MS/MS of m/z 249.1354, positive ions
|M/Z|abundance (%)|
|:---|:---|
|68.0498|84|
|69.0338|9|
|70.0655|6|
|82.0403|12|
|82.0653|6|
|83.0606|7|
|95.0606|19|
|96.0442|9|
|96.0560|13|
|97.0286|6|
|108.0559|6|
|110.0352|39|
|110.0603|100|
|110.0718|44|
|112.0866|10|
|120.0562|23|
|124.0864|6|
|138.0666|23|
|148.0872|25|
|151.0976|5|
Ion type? [M+H]+
Monoisotopic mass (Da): 248.1273
Which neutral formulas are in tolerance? C12H16N4O2 (+3.2 ppm), C12H24OS2 (+5.1 ppm), C7H17ClN8 (+6.7 ppm), C11H20O6 (+8.6 ppm); 8 CHNOPSFCl formulas within 10 ppm
Formula: C12H16N4O2
Annotated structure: CCn1cc(NC(=O)Cc2c(C)noc2C)cn1
Instrument: Bruker timsTOF Pro 2
Which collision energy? 40 eV
CCS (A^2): 164.5
